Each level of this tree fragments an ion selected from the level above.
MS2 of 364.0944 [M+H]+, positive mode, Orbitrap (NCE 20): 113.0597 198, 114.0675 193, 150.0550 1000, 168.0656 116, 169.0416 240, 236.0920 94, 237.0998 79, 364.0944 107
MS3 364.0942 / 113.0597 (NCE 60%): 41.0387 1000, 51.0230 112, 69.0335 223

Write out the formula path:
C18H19ClNO5+, minus C12H10ClNO3 gives C6H9O2+
Question: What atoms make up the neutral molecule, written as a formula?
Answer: C18H18ClNO5
Question: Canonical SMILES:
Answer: CC(C)(Oc1ccc(Cl)cc1)C(=O)OCCOC(=O)c1cccnc1
Question: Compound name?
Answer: Etofibrate
